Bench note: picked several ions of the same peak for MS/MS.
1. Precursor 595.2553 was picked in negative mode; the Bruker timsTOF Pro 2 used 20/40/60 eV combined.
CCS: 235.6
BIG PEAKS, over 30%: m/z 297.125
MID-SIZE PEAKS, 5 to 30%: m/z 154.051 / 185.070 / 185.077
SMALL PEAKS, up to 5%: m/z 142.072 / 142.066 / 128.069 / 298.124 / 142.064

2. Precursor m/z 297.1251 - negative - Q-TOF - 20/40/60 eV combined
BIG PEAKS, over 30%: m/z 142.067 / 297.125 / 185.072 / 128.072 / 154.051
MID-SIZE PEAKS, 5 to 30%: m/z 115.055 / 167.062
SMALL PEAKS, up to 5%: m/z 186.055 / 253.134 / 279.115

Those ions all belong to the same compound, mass 298.1313 from 595.2553 as [2M-H]-; 298.1324 from 297.1251 as [M-H]-.
formula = C17H18N2O3
fragments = from the [2M-H]- precursor, 297.125 C17H17N2O3-, 185.070 C11H9N2O-, 154.051 C7H8NO3-
smiles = O=C(NC1CCCC1C(=O)O)c1ccc(-c2ccccc2)[nH]1
